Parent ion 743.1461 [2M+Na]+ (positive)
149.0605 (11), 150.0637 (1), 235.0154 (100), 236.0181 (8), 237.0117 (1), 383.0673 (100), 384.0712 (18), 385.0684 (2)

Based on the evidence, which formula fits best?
C17H16N2O5S
Groups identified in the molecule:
sulfonamide, benzene ring
SMILES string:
CC(NS(=O)(=O)Cc1noc2ccccc12)c1ccc2c(c1)OCO2
Instrument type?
Bruker timsTOF Pro 2
CE:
40 eV
CCS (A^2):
254.8
